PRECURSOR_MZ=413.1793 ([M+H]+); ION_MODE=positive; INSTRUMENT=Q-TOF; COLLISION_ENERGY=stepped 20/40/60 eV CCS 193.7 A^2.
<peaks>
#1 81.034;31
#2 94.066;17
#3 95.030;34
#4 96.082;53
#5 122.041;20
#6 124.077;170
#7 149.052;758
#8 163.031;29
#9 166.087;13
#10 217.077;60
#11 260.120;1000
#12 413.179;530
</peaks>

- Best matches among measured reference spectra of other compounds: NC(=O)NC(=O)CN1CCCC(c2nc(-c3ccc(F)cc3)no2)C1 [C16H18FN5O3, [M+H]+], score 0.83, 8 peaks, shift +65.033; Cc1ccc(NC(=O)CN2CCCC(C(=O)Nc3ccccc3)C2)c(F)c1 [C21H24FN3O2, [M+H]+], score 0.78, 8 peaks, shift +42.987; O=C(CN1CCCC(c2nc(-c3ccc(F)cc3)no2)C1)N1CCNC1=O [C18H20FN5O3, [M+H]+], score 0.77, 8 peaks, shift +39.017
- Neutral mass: 412.1711
- Formula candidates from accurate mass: C17H25F5N4S (0.0 ppm), C15H27F6N2O2P (+1.4 ppm), C22H22F2N4O2 (+2.3 ppm), C16H29FN2O7S (+9.9 ppm); 139 CHNOPSFCl formulas within 10 ppm
- Give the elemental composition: C22H22F2N4O2
- Assign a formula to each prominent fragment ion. 260.120 C14H15FN3O+, 217.077 C12H10FN2O+, 96.082 C6H10N+
- Functional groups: amide; tertiary amine; benzene ring; piperidine; aryl fluoride
- Proposed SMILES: O=C(CCN1CCCC(c2nc(-c3ccc(F)cc3)no2)C1)Nc1cccc(F)c1
